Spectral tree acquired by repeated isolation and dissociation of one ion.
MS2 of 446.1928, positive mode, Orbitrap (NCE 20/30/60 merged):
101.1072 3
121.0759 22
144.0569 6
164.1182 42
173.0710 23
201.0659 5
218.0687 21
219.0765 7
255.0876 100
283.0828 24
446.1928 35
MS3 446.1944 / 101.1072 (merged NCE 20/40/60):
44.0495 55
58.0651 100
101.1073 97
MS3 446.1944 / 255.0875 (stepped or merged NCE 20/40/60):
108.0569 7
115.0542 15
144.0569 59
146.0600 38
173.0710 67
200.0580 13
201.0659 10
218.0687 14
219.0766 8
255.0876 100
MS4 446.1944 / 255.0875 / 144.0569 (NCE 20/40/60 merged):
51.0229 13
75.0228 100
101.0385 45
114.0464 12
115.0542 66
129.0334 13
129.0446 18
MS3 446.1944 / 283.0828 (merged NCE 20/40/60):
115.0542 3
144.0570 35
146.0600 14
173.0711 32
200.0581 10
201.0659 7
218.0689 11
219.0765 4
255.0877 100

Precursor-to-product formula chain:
C23H24N7O3+, minus C18H11N5O3 gives C5H13N2+
C23H24N7O3+, minus C10H13N3O gives C13H11N4O2+
C23H24N7O3+, minus C9H13N3 gives C14H11N4O3+
adduct	[M+H]+
formula	C23H23N7O3
smiles	COc1ccc(-c2cc3c(=O)n(CC(=O)N4CCN(c5ccccn5)CC4)ncn3n2)cc1
